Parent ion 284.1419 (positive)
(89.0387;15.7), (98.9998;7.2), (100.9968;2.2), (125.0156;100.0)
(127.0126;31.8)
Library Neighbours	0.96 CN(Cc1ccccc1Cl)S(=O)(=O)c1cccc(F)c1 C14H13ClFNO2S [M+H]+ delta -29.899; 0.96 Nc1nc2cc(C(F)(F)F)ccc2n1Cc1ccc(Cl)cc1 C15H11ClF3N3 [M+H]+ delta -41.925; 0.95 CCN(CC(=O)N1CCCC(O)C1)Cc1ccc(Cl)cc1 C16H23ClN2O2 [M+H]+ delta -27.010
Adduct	[M+H]+
Candidate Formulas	C15H22ClNO2 (+2.5 ppm), C10H23Cl2N5 (+5.6 ppm), C10H22FN3O3S (-6.9 ppm), C7H19FN7O2P (+8.6 ppm); 22 CHNOPSFCl formulas within 10 ppm
Formula	C15H22ClNO2
Fragments	125.0156 C7H6Cl+, 89.0387 C7H5+
Diagnostic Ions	125.0156 = chlorobenzyl
Rdbe	5
Smiles	CC(Cc1cccc(Cl)c1)C(=O)NCC(C)(C)CO
Name	3-(3-chlorophenyl)-N-(3-hydroxy-2,2-dimethylpropyl)-2-methylpropanamide
Instrument	Bruker timsTOF Pro 2
Collision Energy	60 eV
Ccs	162.8
